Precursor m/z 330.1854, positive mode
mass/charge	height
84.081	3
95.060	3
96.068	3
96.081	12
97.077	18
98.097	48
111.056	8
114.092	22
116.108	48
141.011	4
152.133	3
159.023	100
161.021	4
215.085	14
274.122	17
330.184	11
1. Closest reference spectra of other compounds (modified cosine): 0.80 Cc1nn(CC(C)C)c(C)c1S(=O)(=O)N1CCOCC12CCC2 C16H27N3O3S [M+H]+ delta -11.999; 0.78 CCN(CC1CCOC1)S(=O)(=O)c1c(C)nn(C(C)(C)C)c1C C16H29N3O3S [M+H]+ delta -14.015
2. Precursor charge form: [M+H]+
3. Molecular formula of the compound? C15H27N3O3S
4. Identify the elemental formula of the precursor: C15H28N3O3S+
5. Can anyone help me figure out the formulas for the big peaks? 274.122 C11H20N3O3S+, 215.085 C9H15N2O2S+, 159.023 C5H7N2O2S+, 116.108 C6H14NO+, 114.092 C6H12NO+, 98.097 C6H12N+, 97.077 C5H9N2+, 96.081 C6H10N+
6. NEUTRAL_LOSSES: C4H8 (butene) to 274.122
7. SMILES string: C1C(CO)C(C)CN1S(=O)(=O)c1c(C)nn(CC(C)C)c1C
8. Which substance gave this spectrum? [(3S,4S)-1-{[3,5-dimethyl-1-(2-methylpropyl)-1H-pyrazol-4-yl]sulfonyl}-4-methylpyrrolidin-3-yl]methanol
9. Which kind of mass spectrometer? Bruker timsTOF Pro 2
10. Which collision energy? 40 eV
11. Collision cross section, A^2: 178.0
